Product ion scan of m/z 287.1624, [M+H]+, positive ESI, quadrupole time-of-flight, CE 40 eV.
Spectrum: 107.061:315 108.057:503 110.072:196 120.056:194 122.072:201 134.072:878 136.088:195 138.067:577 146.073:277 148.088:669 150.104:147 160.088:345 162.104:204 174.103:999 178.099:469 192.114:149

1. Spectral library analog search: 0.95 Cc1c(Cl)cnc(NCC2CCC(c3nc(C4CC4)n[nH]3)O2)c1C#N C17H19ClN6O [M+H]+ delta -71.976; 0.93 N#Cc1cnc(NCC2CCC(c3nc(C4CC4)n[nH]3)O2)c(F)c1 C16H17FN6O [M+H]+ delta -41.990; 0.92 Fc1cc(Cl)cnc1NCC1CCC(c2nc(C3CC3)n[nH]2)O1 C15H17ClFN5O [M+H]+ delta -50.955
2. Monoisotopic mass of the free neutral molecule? 286.1542
3. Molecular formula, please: C14H18N6O
4. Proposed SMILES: c1cnc(NCC2CCC(c3nc(C4CC4)n[nH]3)O2)cn1
